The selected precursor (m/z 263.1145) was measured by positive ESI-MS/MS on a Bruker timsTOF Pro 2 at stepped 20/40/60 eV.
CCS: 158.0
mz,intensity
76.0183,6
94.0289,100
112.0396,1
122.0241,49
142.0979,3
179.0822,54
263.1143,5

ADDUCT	[M+H]+
FORMULA	C12H14N4O3
SMILES	Cc1noc(C(C)N(C)C(=O)c2ccc(O)cn2)n1
NAME	5-hydroxy-N-methyl-N-[1-(3-methyl-1,2,4-oxadiazol-5-yl)ethyl]pyridine-2-carboxamide
